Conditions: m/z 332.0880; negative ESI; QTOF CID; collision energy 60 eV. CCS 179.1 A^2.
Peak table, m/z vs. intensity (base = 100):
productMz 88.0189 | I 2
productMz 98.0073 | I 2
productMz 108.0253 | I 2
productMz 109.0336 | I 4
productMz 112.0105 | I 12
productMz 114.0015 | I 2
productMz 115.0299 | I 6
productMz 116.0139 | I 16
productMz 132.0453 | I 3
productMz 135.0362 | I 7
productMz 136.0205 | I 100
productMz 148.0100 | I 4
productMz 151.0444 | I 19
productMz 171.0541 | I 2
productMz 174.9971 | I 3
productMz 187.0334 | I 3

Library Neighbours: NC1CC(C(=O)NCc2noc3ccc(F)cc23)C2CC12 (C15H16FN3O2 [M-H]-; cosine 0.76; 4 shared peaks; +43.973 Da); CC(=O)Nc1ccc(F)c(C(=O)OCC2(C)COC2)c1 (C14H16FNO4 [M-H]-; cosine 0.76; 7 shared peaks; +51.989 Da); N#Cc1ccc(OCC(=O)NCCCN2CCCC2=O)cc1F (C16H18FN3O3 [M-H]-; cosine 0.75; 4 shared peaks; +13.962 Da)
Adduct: [M-H]-
Neutral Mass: 333.0947
Candidate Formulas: C12H19ClF3NO4 (-0.6 ppm), C8H18ClF2N7OS (+0.8 ppm), C16H16FN3O2S (+1.7 ppm); 71 CHNOPSFCl formulas within 10 ppm
Formula: C16H16FN3O2S
Fragments: 151.0444 C8H6FNO-, 148.0100 C7H4N2S-, 136.0205 C7H3FNO-, 116.0139 C7H2NO-, 112.0105 C4H4N2S-
Smiles: CC(=O)Nc1ccc(F)c(C(=O)N(c2nc(C)cs2)C2CC2)c1
